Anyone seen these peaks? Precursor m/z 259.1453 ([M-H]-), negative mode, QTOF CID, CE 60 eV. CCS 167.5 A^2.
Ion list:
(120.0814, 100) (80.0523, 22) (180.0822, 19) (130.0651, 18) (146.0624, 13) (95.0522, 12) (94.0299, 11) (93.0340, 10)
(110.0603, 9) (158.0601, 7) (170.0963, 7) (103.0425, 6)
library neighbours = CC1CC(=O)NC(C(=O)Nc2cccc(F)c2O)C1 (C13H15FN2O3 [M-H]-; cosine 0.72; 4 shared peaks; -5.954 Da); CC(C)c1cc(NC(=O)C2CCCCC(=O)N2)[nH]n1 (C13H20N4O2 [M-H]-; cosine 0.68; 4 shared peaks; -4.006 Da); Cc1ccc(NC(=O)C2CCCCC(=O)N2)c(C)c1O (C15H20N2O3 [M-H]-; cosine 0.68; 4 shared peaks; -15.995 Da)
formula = C15H20N2O2
fragments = 146.0624 C9H8NO-; 130.0651 C9H8N-; 120.0814 C8H10N-
groups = amide, lactam, benzene ring
smiles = C1(=O)CCCCC(C(=O)Nc2ccc(C)cc2C)N1
